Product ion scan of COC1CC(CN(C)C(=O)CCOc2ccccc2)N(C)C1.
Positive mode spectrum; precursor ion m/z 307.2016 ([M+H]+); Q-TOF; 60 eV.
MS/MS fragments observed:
Weak, below 5%: m/z 67.055
Medium, 5-30%: m/z 79.055, 107.050, 68.050, 84.081, 70.065, 100.076, 85.065, 67.042
Strong, above 30% of base peak: m/z 96.081, 77.039, 94.065, 81.057, 80.050, 82.065, 128.107
CCS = 170.8
